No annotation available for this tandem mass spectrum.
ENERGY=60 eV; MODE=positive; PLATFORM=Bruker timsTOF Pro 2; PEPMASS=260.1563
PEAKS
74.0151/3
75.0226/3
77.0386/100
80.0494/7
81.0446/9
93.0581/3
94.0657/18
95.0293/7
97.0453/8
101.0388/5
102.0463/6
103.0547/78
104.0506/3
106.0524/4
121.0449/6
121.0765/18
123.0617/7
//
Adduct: [M+H]+. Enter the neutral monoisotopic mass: 259.1485. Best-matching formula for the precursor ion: C15H19FN3+. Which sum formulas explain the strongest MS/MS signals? 121.0765 C7H9N2+; 103.0547 C8H7+; 94.0657 C6H8N+; 81.0446 C4H5N2+; 77.0386 C6H5+. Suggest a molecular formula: C15H18FN3. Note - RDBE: 8. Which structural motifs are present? secondary amine, benzene ring, pyrazole, aryl fluoride. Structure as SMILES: CC(NC1CCc2[nH]ncc2C1)c1cccc(F)c1.
